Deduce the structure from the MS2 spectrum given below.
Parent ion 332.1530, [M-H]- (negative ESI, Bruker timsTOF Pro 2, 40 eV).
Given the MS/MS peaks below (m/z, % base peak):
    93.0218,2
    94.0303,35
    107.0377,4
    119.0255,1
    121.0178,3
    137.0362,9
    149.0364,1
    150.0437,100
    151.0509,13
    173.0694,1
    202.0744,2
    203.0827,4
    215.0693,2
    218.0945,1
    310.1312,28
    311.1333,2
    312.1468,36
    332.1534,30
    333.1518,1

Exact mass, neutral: 333.1601. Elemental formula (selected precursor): C16H19FN5O2-. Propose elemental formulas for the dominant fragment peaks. 312.1468 C16H18N5O2-; 203.0827 C11H11N2O2-; 137.0362 C6H5N2O2-; 94.0303 C5H4NO-. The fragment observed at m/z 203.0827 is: C11H11N2O2-. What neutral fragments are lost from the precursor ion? FH (hydrogen fluoride) to 312.1468. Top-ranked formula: C16H20FN5O2. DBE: 9. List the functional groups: amide, phenol, tertiary amine, pyridine, pyrrolidine, imidazole. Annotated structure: Cn1ccnc1CN1CC(F)CC1CNC(=O)c1cccnc1O.
